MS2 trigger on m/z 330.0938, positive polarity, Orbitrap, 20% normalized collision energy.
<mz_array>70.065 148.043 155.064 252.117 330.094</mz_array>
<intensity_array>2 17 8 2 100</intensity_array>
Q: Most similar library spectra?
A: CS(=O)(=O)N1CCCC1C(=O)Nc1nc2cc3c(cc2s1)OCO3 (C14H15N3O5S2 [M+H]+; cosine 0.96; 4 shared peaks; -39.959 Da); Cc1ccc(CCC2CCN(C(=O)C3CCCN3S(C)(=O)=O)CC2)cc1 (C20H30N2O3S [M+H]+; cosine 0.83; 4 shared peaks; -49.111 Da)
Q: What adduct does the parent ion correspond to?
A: [M+H]+
Q: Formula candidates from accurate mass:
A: C12H21ClFNO4S (+0.4 ppm), C13H19N3O3S2 (-0.8 ppm), C15H18Cl2FN3 (+1.0 ppm), C10H17F2N3O5S (+2.5 ppm), C13H17ClFN5S (-3.6 ppm); 33 CHNOPSFCl formulas within 5 ppm
Q: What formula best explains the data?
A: C13H19N3O3S2
Q: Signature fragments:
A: 70.065 = pyrrolinium (proline/pyrrolidine immonium)
Q: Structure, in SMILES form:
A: CS(=O)(=O)N1CCCC1C(=O)Nc1nc2c(s1)CCCC2
